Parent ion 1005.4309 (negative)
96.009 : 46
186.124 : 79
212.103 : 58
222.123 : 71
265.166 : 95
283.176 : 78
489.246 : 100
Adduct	[M-H]-
Formula	C43H66N12O12S2
Rdbe	17
Np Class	Amino acids and Peptides / Oligopeptides
Smiles	CCC(C)C1NC(=O)C(Cc2ccc(O)cc2)NC(=O)C(N)CSSCC(C(=O)N2CCCC2C(=O)NC(CC(C)C)C(=O)NCC(N)=O)NC(=O)C(CC(N)=O)NC(=O)C(CCC(N)=O)NC1=O
Name	oxystin
Instrument	Orbitrap ID-X, MSn scans merged into one pseudo-MS2
Collision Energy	stepped or merged NCE 20/30/40/60
